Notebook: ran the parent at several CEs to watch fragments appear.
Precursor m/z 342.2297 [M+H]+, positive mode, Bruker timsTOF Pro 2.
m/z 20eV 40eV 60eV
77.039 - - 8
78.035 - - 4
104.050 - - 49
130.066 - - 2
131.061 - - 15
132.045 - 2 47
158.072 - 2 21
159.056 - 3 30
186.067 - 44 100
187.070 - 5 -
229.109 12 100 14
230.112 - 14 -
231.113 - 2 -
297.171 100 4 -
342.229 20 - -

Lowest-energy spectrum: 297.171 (C17H21N4O+) on top. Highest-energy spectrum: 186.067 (C10H8N3O+) on top.
Q: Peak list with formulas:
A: 297.171 C17H21N4O+; 229.109 C12H13N4O+; 186.067 C10H8N3O+; 158.072 C9H8N3+; 104.050 C7H6N+
Q: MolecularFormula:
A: C19H27N5O
Q: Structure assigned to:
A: N-cyclopentyl-N-[2-(dimethylamino)ethyl]-2-methyl-4-(1H-1,2,4-triazol-1-yl)benzamide
Q: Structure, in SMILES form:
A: Cc1cc(-n2cncn2)ccc1C(=O)N(CCN(C)C)C1CCCC1
